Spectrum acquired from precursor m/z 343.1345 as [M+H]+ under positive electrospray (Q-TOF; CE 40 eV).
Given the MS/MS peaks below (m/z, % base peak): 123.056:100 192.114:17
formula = C16H18N6OS
rdbe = 11
groups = amide, piperazine, thiophene, pyrazole, pyrimidine
smiles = Cc1c(C(=O)N2CCN(c3ncnc4sccc34)CC2)cnn1C
